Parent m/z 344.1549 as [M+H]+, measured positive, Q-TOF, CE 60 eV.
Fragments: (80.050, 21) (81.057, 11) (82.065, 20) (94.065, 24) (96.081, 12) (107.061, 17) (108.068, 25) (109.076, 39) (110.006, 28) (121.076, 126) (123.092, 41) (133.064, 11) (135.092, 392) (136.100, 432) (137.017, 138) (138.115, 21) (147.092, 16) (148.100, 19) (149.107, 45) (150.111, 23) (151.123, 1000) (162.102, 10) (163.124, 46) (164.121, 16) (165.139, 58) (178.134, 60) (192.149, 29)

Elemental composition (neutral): C17H21N5OS
Number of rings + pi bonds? 10
In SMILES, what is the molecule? CC(C)c1nc2c(n1C)CCN(Cc1nc(-c3cccs3)no1)C2
